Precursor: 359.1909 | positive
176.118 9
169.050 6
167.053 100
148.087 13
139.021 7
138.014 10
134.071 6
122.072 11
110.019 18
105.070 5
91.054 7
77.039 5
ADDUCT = [M+H]+
FORMULA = C19H26N4OS
SMILES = CCCc1cc(C(=O)NC2CCCN(c3ccc(C)nn3)C2)sc1C
NAME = 5-methyl-N-[1-(6-methylpyridazin-3-yl)piperidin-3-yl]-4-propylthiophene-2-carboxamide
INSTRUMENT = Bruker timsTOF Pro 2
COLLISION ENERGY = 60 eV
CCS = 192.3
